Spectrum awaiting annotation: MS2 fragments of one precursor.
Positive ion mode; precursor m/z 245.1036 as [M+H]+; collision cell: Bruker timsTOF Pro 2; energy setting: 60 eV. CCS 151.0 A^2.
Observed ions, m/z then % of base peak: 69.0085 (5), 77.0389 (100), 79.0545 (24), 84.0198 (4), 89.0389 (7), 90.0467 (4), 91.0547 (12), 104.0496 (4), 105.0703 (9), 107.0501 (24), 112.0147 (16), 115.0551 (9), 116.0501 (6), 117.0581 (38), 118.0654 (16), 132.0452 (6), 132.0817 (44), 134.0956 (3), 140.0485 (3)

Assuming [M+H]+, what neutral mass results? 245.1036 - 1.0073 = 244.0963 Da.
Tolerance 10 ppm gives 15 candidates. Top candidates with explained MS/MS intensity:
C12H12N4O2 +1.2 ppm, 99%
C9H13FN4O3 -3.5 ppm, 94%
C10H17N2O3P -5.6 ppm, 94%
C5H17FN6S2 +9.5 ppm, 67%
Looks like C12H12N4O2 is the answer: fragments fit, +1.2 ppm, RDBE 9.
Annotated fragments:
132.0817 C9H10N+, loss of C3H3N3O2
118.0654 C8H8N+, loss of C4H5N3O2
117.0581 C8H7N+, loss of C4H6N3O2
112.0147 C3H2N3O2+, loss of C9H11N
77.0389 C6H5+, loss of C6H8N4O2; phenyl
Annotation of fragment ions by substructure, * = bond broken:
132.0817 *N1CCc2c(C)cccc21
118.0654 *c1cccc2c1CCN2*
117.0581 *c1cccc2c1CCN2*
112.0147 *C(=O)c1nc(=O)[nH][nH]1
The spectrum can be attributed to 5-(4-methyl-2,3-dihydro-1H-indole-1-carbonyl)-2,3-dihydro-1H-1,2,4-triazol-3-one, C12H12N4O2, c1ccc2c(c1C)CCN2C(=O)c1nc(=O)[nH][nH]1.
